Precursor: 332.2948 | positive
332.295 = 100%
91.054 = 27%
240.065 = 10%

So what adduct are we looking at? [M+H]+. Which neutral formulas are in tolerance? C22H37NO (0.0 ppm), C19H38FNO2 (-3.4 ppm), C15H34FN7 (+4.7 ppm). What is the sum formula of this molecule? C22H37NO. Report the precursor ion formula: C22H38NO+. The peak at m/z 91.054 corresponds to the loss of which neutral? C15H31NO. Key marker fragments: 91.054 = benzyl/tropylium. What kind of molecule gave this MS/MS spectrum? Lipids and lipid-like molecules > Fatty Acyls. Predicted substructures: amide; benzene ring; long alkyl chain. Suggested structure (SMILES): CCCCCCCCCCCCCCC(=O)NCc1ccccc1. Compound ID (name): N-Benzylpentadecanamide. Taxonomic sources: Lepidium meyenii. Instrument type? Orbitrap ID-X. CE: 20% (normalized).
